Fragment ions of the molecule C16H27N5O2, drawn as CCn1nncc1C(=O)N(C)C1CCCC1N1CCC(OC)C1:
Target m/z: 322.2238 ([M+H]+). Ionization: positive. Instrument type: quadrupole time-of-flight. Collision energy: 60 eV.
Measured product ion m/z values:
- (65.039 13) C5H5+
- (67.054 25) C5H7+
- (68.013 37) C3H2NO+
- (68.049 5) C4H6N+
- (70.066 3) C4H8N+
- (79.054 3) C6H7+
- (80.048 4) C5H6N+
- (82.029 4) C4H4NO+
- (82.066 5) C5H8N+
- (83.073 2) C5H9N+
- (96.020 3) C3H2N3O+
- (96.045 16) C5H6NO+
- (96.081 8) C6H10N+
- (98.097 100) C6H12N+
- (99.057 4)
- (165.101 3) C9H13N2O+
